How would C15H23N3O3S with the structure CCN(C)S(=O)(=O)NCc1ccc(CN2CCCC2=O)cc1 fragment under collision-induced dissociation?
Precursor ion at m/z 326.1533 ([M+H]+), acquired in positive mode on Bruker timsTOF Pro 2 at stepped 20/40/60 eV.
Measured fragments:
m/z 91.055,18; 103.055,3; 105.071,5; 118.066,7; 120.082,3; 132.082,3; 160.113,3; 188.108,100; 267.081,2.
CCS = 166.4
